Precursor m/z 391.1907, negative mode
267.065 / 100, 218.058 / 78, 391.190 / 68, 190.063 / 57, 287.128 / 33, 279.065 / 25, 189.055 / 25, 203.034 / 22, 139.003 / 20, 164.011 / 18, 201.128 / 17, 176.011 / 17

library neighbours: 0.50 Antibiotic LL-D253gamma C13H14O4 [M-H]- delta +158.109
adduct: [M-H]-
neutral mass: 392.1988
formula: C25H28O4
rdbe: 12
class: Flavans
smiles: CC(C)=CCCC(C)=CCc1c(O)cc(O)c2c1OC(c1ccccc1)CC2=O
name: 8-[(2E)-3,7-dimethylocta-2,6-dienyl]-5,7-dihydroxy-2-phenyl-2,3-dihydrochromen-4-one
reported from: Helichrysum hyphocephalum, Boesenbergia rotunda
instrument: Orbitrap ID-X
collision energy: 45% (normalized)
